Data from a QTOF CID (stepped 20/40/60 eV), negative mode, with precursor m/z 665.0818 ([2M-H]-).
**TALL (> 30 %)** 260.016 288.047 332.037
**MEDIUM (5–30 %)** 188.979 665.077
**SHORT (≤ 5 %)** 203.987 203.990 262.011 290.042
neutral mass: 333.0438
formula: C13H16ClNO5S
rdbe: 6
smiles: O=S(=O)(c1cc(Cl)c(C)c(C(=O)O)c1)N1CCC(O)C1C
